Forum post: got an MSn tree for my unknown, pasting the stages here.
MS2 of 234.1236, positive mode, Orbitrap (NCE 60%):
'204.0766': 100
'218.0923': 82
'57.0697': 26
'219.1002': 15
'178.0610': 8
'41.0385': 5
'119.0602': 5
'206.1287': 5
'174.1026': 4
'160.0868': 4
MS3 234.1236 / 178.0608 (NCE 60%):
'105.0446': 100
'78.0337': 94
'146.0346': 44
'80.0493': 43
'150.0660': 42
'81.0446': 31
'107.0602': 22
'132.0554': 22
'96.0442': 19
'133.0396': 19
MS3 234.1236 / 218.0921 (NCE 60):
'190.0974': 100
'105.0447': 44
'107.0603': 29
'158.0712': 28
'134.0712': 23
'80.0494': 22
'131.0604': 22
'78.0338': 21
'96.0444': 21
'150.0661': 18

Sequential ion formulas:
C12H16N3O2+, minus C4H8 gives C8H8N3O2+
C12H16N3O2+, minus CH4 gives C11H12N3O2+
ADDUCT: [M+H]+
FORMULA: C12H15N3O2
SMILES: Cn1nc(C(C)(C)C)c2cc(C(=O)O)cnc21
